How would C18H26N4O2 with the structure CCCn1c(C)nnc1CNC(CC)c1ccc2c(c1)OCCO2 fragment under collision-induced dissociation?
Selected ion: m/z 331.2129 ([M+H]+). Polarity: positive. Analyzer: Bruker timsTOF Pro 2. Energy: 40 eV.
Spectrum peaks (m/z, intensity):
'84.0562': 0.10 C3H6N3+
'96.0561': 0.07 C4H6N3+
'113.0825': 0.03 C4H9N4+
'126.1029': 0.13 C6H12N3+
'136.0523': 0.08
'137.0608': 0.02 C8H9O2+
'138.1030': 0.22 C7H12N3+
'149.0601': 1.00 C9H9O2+
'155.1296': 0.18 C7H15N4+
'177.0917': 0.54 C11H13O2+
